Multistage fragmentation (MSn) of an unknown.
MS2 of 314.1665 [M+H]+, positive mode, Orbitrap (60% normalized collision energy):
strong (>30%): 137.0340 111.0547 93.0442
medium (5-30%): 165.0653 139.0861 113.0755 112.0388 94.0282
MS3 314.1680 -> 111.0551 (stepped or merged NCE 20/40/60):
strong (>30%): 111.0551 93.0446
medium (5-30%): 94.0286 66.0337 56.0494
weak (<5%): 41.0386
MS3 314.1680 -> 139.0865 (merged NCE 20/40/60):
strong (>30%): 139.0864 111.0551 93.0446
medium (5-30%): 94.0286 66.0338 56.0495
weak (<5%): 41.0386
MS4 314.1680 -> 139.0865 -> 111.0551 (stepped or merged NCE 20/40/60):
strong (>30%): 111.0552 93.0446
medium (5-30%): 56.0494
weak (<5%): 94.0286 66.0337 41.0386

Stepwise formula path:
C15H22F2N3O2+ -(C10H15F2NO)-> C5H7N2O+
C15H22F2N3O2+ -(C8H11F2NO)-> C7H11N2O+ -(C2H4)-> C5H7N2O+
Question: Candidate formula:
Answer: C15H21F2N3O2
Question: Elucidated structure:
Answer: CCOc1cccc(NC(=O)NC2(C)CCC(F)(F)CC2)n1
